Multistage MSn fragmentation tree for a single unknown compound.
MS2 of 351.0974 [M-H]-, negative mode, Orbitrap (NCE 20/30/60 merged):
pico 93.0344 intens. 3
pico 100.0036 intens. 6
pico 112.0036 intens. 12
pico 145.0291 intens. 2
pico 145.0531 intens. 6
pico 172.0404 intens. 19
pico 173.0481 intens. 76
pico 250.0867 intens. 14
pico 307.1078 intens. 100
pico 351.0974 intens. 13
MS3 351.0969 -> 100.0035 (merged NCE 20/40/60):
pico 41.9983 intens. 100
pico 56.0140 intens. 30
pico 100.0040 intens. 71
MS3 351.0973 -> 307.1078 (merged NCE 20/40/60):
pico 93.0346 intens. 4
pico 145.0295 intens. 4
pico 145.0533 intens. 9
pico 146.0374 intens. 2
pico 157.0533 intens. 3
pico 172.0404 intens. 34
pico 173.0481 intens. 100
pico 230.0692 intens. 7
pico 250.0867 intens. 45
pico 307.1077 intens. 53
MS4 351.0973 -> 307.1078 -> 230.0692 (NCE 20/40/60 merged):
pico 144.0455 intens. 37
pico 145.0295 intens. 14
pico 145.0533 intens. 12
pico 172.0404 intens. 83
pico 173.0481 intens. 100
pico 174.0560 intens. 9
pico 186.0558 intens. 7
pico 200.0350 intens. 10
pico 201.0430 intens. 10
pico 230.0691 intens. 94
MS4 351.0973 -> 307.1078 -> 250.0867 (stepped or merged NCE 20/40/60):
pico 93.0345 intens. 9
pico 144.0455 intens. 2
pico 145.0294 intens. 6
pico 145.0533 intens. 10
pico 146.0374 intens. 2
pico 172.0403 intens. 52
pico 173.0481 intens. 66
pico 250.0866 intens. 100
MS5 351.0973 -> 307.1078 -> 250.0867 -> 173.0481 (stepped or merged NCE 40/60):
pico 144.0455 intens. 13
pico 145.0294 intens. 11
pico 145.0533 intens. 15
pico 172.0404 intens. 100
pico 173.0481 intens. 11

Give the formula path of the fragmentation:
C19H15N2O5- -(C16H13NO2)-> C3H2NO3-
C19H15N2O5- -(CO2)-> C18H15N2O3- -(C6H5)-> C12H10N2O3-
C19H15N2O5- -(CO2)-> C18H15N2O3- -(C2H3NO)-> C16H12NO2- -(C6H5)-> C10H7NO2-
formula: C19H16N2O5
name: Roxadustat
smiles: Cc1nc(C(=O)NCC(=O)O)c(O)c2ccc(Oc3ccccc3)cc12
